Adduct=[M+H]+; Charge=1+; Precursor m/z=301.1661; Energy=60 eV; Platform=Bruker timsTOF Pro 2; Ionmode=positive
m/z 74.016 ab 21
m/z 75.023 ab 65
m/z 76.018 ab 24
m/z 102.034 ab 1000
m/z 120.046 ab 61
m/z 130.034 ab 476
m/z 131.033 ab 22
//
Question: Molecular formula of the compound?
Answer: C16H20N4O2
Question: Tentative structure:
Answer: c1(-c2ncon2)ccc(C(=O)N2CCCC(C)C2CN)cc1
